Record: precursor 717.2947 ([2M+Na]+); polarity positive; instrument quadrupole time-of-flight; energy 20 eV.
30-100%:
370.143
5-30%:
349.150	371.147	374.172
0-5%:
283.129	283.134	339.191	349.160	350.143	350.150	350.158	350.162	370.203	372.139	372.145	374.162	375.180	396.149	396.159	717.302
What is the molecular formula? C19H22FNO4
Translate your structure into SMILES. O=C(Cc1coc2cc(F)ccc12)N1CCOC2(CCOCC2)CC1
Common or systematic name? 1-{3,7-dioxa-10-azaspiro[5.6]dodecan-10-yl}-2-(6-fluoro-1-benzofuran-3-yl)ethan-1-one
